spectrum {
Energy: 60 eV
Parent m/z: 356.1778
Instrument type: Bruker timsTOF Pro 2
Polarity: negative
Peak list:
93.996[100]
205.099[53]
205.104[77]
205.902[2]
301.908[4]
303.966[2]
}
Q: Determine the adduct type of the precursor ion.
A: [M-H]-
Q: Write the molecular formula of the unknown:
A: C15H27N5O3S
Q: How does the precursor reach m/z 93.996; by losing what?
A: C14H22N4O
Q: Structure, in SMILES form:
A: Cc1c(CNC(=O)N2CCCCC2CCNS(C)(=O)=O)cnn1C
